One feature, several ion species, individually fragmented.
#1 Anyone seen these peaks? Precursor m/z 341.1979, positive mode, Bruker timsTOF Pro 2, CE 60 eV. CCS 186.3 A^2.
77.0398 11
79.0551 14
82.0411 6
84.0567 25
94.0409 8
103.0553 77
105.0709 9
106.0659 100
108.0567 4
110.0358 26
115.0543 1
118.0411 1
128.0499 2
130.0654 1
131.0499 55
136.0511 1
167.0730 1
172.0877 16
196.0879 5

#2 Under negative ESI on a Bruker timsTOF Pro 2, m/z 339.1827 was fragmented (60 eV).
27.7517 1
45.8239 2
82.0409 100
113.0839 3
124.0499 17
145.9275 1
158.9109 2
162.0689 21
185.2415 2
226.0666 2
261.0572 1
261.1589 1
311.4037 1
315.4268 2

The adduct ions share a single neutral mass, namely 340.1906 from 341.1979 as [M+H]+; 340.1900 from 339.1827 as [M-H]-.
1. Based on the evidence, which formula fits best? C19H24N4O2
2. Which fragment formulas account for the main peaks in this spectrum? from the [M-H]- precursor, 162.0689 C8H8N3O-, 124.0499 C5H6N3O-, 82.0409 C3H4N3-
3. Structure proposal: CC(=O)NC(CC(=O)Nc1ccnn1C1CCCC1)c1ccccc1
